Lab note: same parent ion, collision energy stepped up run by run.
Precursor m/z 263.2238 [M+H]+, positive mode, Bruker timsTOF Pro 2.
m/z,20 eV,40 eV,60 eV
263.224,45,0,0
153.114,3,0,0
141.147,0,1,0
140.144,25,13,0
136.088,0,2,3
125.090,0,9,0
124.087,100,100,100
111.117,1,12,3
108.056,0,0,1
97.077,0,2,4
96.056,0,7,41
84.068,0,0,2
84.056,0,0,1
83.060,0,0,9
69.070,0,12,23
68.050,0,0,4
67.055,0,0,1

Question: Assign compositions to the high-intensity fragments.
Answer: 140.144 C9H18N+, 124.087 C6H10N3+, 111.117 C8H15+, 96.056 C4H6N3+, 69.070 C5H9+
Question: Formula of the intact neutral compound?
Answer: C15H26N4
Question: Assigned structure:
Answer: N(CCc1nnc2n1CCC2)C1CC(C)(C)CC1C
Question: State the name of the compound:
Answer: 2,4,4-trimethyl-N-(2-{5H,6H,7H-pyrrolo[2,1-c][1,2,4]triazol-3-yl}ethyl)cyclopentan-1-amine
